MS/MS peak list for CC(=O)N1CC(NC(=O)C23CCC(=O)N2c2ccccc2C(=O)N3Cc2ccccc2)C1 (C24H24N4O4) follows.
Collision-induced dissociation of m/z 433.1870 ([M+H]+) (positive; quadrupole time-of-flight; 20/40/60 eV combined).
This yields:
x <- c(291.1146, 91.0551, 143.0825, 101.0717, 102.0558)
y <- c(100, 74, 34, 5, 3)
